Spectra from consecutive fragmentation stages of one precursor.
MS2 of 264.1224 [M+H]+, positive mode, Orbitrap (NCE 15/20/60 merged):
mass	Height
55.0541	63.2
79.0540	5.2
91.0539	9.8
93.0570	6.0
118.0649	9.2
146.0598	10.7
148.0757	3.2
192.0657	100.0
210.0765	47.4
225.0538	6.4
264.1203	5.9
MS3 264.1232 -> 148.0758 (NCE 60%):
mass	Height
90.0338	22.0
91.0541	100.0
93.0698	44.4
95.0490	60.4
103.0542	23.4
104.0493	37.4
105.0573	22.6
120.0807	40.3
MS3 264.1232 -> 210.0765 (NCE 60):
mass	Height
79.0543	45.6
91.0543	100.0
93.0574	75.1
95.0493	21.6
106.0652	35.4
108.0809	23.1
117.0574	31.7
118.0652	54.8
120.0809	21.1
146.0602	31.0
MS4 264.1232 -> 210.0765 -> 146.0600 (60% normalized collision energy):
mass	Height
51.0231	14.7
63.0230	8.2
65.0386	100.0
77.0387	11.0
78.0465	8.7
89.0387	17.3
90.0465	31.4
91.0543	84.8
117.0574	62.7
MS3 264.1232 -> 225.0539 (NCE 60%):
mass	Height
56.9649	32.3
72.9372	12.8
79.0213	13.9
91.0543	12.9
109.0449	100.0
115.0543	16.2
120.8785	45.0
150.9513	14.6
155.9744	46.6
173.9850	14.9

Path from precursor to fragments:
C14H18NO4+ -(C5H8O3)-> C9H10NO+
C14H18NO4+ -(C4H6)-> C10H12NO4+ -(CH4O3)-> C9H8NO+
C14H18NO4+ -(H9NO)-> C14H9O3+
State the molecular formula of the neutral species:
C14H17NO4
Identify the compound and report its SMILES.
Cc1ccc(C(=O)O)cc1NC(=O)COCC1CC1
